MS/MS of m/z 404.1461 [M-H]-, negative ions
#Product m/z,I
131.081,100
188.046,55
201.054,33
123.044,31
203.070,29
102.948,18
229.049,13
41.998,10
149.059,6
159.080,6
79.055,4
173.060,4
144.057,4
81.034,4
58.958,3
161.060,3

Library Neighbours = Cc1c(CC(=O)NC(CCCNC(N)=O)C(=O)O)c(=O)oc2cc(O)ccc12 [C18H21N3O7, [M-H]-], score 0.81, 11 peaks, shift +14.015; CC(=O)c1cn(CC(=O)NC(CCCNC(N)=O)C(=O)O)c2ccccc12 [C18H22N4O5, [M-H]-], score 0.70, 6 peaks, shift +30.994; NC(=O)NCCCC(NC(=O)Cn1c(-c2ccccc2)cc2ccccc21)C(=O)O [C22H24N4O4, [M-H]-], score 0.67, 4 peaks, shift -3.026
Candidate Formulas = C19H23N3O7 (-0.6 ppm), C13H24FN9OS2 (+1.1 ppm), C16H24FN3O8 (-3.4 ppm), C22H22F3NO3 (-4.4 ppm); 67 CHNOPSFCl formulas within 5 ppm
Formula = C19H23N3O7
Diagnostic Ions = 41.998 = cyanate
Class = Amino acids, peptides, and analogues
Smiles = NC(=O)NCCCC(NC(=O)Cc1c(C)c2c(O)cc(C)cc2oc1=O)C(=O)O
Name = EiM07-28518
Instrument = Orbitrap ID-X
Collision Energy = NCE 60%
